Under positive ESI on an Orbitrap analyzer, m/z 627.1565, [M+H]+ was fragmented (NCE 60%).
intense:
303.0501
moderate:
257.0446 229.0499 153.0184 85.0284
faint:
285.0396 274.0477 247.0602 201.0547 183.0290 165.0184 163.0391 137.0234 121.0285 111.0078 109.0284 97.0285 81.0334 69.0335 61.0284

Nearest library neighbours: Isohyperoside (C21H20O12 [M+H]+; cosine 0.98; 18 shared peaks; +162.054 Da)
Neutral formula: C27H30O17
What's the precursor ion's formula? C27H31O17+
Q: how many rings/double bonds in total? 13
Connectivity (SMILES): O=c1c(OC2OC(CO)C(O)C(O)C2O)c(-c2ccc(OC3OC(CO)C(O)C(O)C3O)c(O)c2)oc2cc(O)cc(O)c12
Proper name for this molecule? Quercetin 3,4'-diglucoside
Typical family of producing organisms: Amaryllidaceae
